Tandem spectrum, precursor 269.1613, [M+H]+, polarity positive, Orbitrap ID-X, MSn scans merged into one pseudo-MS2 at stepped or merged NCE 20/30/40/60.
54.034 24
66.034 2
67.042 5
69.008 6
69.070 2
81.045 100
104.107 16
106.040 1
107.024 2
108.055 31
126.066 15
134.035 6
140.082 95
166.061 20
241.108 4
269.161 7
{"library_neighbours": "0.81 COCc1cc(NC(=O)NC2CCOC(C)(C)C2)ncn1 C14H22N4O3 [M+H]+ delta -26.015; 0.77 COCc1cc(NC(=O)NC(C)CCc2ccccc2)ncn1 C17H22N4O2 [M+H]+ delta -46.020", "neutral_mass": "268.1535", "formula": "C12H20N4O3", "fragments": "140.082 C6H10N3O+, 108.055 C5H6N3+, 81.045 C4H5N2+", "groups": "alcohol, methoxy, urea, pyrimidine", "smiles": "COCc1ccnc(NC(=O)NC(CO)C(C)C)n1"}
